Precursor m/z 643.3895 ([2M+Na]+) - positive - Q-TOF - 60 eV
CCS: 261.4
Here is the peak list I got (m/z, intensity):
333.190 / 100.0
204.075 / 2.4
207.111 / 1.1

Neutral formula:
C15H26N4O3
Formula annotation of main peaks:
333.190 C15H26N4NaO3+
Putative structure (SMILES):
CCCC1CN(C(=O)NCc2noc(C(C)(C)C)n2)CCO1
What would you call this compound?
N-[(5-tert-butyl-1,2,4-oxadiazol-3-yl)methyl]-2-propylmorpholine-4-carboxamide
